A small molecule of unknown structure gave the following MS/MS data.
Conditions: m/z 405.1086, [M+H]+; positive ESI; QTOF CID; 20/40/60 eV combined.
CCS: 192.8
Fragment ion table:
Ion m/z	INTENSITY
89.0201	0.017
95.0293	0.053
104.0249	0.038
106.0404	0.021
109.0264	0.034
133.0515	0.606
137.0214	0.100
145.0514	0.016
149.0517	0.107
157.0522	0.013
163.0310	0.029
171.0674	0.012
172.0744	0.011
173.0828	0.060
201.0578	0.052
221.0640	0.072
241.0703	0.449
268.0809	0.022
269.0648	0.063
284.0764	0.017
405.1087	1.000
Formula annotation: C18H12F4N6O. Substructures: aniline nitrogen, nitrile, benzene ring, pyrrolidine, pyrimidine, trifluoromethyl, aryl fluoride. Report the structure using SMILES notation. N#Cc1nccc(N2CCC(c3nc(-c4cccc(F)c4)no3)(C(F)(F)F)C2)n1.
